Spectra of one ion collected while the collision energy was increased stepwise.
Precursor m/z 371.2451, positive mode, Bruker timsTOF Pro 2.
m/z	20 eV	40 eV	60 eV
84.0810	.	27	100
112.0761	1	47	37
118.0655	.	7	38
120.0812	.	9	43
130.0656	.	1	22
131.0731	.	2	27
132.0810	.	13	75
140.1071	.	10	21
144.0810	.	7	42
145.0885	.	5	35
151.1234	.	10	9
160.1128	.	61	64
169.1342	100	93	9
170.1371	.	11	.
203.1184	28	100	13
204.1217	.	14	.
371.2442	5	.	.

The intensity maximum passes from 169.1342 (C9H17N2O+) at low energy to 84.0810 (C5H10N+) at high energy.
Which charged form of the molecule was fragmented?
[M+H]+
Give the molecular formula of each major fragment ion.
203.1184 C12H15N2O+; 169.1342 C9H17N2O+; 160.1128 C11H14N+; 151.1234 C9H15N2+; 145.0885 C10H11N+; 144.0810 C10H10N+; 140.1071 C8H14NO+; 132.0810 C9H10N+
Deduce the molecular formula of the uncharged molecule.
C21H30N4O2
Connectivity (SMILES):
CN1CCC(CNC(=O)N2CCCC(C(=O)NC3CC3)C2)c2ccccc21
